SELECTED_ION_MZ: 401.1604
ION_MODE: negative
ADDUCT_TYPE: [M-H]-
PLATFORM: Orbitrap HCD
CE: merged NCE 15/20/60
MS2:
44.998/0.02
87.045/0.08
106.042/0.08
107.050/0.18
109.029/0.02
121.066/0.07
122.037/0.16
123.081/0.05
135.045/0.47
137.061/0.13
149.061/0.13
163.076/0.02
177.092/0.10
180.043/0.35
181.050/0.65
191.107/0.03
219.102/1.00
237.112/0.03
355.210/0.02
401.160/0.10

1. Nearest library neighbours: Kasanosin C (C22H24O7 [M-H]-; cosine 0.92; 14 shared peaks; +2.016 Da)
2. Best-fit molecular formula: C22H26O7
3. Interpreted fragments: 219.102 C13H15O3-, 181.050 C9H9O4-, 180.043 C9H8O4-, 135.045 C8H7O2-, 107.050 C7H7O-
4. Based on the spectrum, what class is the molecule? Organoheterocyclic compounds / Azaphilones
5. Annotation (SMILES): CCCC1=CC2=C(CO1)C(=O)C(C)(OC(=O)c1c(C)cc(OC)cc1O)C(O)C2
